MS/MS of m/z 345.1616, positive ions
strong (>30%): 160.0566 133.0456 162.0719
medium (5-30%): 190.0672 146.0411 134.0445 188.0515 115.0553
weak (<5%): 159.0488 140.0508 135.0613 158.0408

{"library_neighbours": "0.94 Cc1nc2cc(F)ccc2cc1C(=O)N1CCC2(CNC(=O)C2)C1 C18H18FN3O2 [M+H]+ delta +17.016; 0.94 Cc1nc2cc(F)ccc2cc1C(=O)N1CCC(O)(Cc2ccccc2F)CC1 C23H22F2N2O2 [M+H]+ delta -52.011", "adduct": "[M+H]+", "candidate_formulas": "C21H25ClO2 (0.0 ppm), C19H21FN2O3 (+2.0 ppm), C9H22F2N8O2S (-3.3 ppm), C12H18F2N8O2 (+6.5 ppm); 64 CHNOPSFCl formulas within 10 ppm", "formula": "C19H21FN2O3", "fragments": "190.0672 C11H9FNO+; 188.0515 C11H7FNO+; 162.0719 C10H9FN+; 160.0566 C10H7FN+; 146.0411 C9H5FN+", "groups": "carboxylic acid, amide, benzene ring, pyridine, piperidine, aryl fluoride", "name": "3-[1-(7-fluoro-2-methylquinoline-3-carbonyl)piperidin-2-yl]propanoic acid", "smiles": "Cc1nc2cc(F)ccc2cc1C(=O)N1CCCCC1CCC(=O)O", "instrument": "Bruker timsTOF Pro 2", "collision_energy": "60 eV", "ccs": "178.0"}
